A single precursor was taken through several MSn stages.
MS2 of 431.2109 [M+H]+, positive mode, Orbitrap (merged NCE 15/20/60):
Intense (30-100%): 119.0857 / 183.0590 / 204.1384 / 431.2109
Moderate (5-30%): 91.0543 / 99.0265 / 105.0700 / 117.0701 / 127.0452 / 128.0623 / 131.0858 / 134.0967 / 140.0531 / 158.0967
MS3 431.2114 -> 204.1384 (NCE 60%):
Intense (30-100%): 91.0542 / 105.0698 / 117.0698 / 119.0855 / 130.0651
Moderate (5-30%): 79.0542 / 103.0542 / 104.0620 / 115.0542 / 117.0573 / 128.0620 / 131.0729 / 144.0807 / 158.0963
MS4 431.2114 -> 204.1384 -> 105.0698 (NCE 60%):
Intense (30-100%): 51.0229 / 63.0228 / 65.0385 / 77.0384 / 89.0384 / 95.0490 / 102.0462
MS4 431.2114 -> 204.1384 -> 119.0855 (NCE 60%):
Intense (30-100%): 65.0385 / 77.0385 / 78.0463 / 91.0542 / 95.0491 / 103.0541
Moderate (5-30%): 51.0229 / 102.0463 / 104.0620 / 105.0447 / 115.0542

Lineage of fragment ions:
C22H31N4O3S+ -(C9H13N3O2S)-> C13H18NO+ -(C5H9NO)-> C8H9+
C22H31N4O3S+ -(C9H13N3O2S)-> C13H18NO+ -(C4H7NO)-> C9H11+
{"formula": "C22H30N4O3S", "smiles": "Cc1ccc(C(CN2CCOCC2)NC(=O)C(=O)NCCc2sc(C)nc2C)cc1"}
